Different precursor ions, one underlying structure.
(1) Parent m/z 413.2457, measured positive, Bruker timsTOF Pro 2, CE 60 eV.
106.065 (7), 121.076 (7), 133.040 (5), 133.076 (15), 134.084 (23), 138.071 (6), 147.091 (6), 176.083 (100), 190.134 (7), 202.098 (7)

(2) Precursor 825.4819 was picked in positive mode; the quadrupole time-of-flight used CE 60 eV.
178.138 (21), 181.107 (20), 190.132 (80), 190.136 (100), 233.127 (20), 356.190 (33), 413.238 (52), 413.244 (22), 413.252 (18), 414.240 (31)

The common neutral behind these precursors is 412.2384 from 413.2457 as [M+H]+, 412.2373 from 825.4819 as [2M+H]+.
{"formula": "C22H29FN6O", "smiles": "CN1CCN(c2ccc(CNC(=O)N3CCN(c4ccccc4F)CC3)cn2)CC1"}
